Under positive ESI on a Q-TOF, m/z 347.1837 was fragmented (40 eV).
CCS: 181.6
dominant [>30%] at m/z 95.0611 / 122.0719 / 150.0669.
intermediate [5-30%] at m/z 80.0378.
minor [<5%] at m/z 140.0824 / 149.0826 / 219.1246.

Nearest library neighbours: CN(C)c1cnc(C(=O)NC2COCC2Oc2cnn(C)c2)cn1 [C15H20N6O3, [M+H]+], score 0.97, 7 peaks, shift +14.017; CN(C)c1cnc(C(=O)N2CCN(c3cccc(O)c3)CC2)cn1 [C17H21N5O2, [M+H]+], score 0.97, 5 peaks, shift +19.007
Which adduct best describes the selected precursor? [M+H]+
Formulas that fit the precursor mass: C24H26S (+2.6 ppm), C16H22N6O3 (+3.1 ppm), C16H30N2O2S2 (+4.5 ppm), C11H28FN4O5P (-4.9 ppm), C13H26N6O3S (-6.6 ppm); 49 CHNOPSFCl formulas within 10 ppm
Empirical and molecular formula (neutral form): C16H22N6O3
Annotate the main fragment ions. 150.0669 C7H8N3O+, 122.0719 C6H8N3+, 95.0611 C5H7N2+, 80.0378 C4H4N2+
Annotated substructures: amide, pyrazole
Canonical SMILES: CCn1cc(OC2COCC2NC(=O)c2cnc(N(C)C)cn2)cn1
